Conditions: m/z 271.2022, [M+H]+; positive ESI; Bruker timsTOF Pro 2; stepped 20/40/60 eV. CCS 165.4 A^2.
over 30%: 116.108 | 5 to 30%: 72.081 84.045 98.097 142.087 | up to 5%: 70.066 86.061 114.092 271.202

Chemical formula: C14H26N2O3. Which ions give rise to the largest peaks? 142.087 C7H12NO2+; 116.108 C6H14NO+; 98.097 C6H12N+; 84.045 C4H6NO+; 72.081 C4H10N+. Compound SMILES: CC(C)OC1CC(NC(=O)N2CCCOC(C)C2)C1. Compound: 2-methyl-N-[(1s,3s)-3-(propan-2-yloxy)cyclobutyl]-1,4-oxazepane-4-carboxamide.
